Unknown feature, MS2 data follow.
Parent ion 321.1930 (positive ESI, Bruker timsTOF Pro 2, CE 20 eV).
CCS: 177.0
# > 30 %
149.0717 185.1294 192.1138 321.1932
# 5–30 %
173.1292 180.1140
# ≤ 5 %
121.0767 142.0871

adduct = [M+H]+
neutral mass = 320.1848
fragments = 192.1138 C10H14N3O+, 185.1294 C9H17N2O2+, 180.1140 C9H14N3O+, 173.1292 C8H17N2O2+, 149.0717 C8H9N2O+
formula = C16H24N4O3
rdbe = 7
groups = amide, tertiary amine, pyridine, morpholine
name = 2-{methyl[3-(morpholin-4-yl)-3-oxopropyl]amino}-N-(6-methylpyridin-2-yl)acetamide
smiles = Cc1cccc(NC(=O)CN(C)CCC(=O)N2CCOCC2)n1
